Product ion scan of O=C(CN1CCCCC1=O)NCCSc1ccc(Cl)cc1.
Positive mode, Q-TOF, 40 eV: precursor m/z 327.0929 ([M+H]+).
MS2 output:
strong (>30%): 84.082 [C5H10N+] 112.076 [C6H10NO+]
medium (5-30%): 140.071 [C7H10NO2+]
